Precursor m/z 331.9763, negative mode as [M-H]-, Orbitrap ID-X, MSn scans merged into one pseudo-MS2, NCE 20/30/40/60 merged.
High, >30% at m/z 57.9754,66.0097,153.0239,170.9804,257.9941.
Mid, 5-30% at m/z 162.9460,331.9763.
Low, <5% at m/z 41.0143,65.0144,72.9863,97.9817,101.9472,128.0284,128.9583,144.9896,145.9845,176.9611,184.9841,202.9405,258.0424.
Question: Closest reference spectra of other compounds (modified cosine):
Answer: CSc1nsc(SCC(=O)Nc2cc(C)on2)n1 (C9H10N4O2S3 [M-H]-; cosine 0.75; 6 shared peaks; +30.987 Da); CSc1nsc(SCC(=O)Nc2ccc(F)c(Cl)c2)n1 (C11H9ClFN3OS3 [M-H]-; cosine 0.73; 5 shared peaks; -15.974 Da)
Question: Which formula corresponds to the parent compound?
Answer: C9H11N5OS4
Question: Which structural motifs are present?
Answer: amide; thioether
Question: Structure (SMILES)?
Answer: CCc1nnc(NC(=O)CSc2nc(SC)ns2)s1
